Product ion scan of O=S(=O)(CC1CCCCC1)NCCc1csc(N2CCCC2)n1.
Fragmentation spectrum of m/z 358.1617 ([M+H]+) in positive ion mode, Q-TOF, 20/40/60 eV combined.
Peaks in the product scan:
85.0107 = 7
127.0329 = 4
139.0332 = 6
168.0721 = 20
169.0799 = 34
181.0801 = 87
183.0768 = 5
358.1630 = 100
